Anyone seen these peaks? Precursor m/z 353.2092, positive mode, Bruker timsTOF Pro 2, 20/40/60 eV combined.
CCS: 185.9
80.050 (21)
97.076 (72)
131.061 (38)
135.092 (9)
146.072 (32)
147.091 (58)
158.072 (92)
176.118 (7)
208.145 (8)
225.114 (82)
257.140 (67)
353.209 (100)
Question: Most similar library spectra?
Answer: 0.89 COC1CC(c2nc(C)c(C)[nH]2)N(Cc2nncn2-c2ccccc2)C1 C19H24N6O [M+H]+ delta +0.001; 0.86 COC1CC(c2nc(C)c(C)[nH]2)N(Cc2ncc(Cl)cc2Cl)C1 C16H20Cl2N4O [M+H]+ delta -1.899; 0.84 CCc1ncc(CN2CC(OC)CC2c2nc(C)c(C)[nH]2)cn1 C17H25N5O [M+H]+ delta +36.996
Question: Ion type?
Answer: [M+H]+
Question: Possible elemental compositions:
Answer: C18H28F4O2 (-1.8 ppm), C19H24N6O (+2.2 ppm), C17H29N4O2P (-2.5 ppm), C19H32N2S2 (+3.5 ppm); 36 CHNOPSFCl formulas within 10 ppm
Question: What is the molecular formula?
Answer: C19H24N6O
Question: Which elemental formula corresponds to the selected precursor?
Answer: C19H25N6O+
Question: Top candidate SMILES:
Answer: COC1CC(c2nc(C)c(C)[nH]2)N(Cc2ncnn2-c2ccccc2)C1
Question: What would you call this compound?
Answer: 5-{[(2S,4R)-2-(4,5-dimethyl-1H-imidazol-2-yl)-4-methoxypyrrolidin-1-yl]methyl}-1-phenyl-1H-1,2,4-triazole
